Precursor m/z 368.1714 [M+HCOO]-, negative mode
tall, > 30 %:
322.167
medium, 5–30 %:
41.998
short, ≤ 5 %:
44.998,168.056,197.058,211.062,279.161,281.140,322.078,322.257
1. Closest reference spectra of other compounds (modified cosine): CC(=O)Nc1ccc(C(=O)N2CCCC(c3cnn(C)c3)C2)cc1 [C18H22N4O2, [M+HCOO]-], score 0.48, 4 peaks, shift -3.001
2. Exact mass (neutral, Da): 323.1746
3. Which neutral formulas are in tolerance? C17H25NO5 (-0.2 ppm), C15H27F2NO2S (+0.4 ppm), C12H26ClN5O3 (+2.4 ppm), C14H26FNO6 (-3.8 ppm), C18H21N5O (-4.4 ppm); 12 CHNOPSFCl formulas within 5 ppm
4. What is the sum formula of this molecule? C18H21N5O
5. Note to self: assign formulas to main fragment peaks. 322.167 C18H20N5O-; 168.056 C10H6N3-
6. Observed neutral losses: CH2O2 (formic acid from the adduct) to 322.167
7. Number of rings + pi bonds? 11
8. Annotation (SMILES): Cc1nnc(-c2nnc(NCC3CCCCC3)c3ccccc23)o1
9. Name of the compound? N-(CYCLOHEXYLMETHYL)-4-(5-METHYL-1,3,4-OXADIAZOL-2-YL)PHTHALAZIN-1-AMINE
10. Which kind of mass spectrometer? Orbitrap ID-X
11. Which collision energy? NCE 15/20/60 merged
